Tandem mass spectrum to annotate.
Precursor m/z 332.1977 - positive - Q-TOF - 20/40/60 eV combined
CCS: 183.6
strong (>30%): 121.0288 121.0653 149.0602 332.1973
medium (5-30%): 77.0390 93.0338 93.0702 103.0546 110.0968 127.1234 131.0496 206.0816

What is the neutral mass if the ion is [M+H]+? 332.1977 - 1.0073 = 331.1904 Da.
My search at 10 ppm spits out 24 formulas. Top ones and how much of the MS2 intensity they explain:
C18H25N3O3 +2.5 ppm, 100%
C13H26ClN7O +5.1 ppm, 90%
C12H26N7O2P +5.6 ppm, 88%
Fragment-based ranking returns C18H25N3O3; error = +2.5 ppm, RDBE = 8.
Which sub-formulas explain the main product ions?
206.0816 C11H12NO3+, loss of C7H14N2
149.0602 C9H9O2+, loss of C9H17N3O
131.0496 C9H7O+, loss of C9H19N3O2
127.1234 C7H15N2+, loss of C11H11NO3
121.0653 C8H9O+, loss of C10H17N3O2
121.0288 C7H5O2+, loss of C11H21N3O
110.0968 C7H12N+, loss of C11H14N2O3
103.0546 C8H7+, loss of C10H19N3O3
93.0338 C6H5O+, loss of C12H21N3O2
Cleaved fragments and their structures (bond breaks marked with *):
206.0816 *C(=O)CNC(=O)c1ccccc1OCC
149.0602 *C(=O)c1ccccc1OCC
127.1234 *NC1CCN(C2CC2)C1
121.0653 *c1ccccc1OCC
Confirmed: CCOc1ccccc1C(=O)NCC(=O)NC1CCN(C2CC2)C1 (C18H25N3O3).
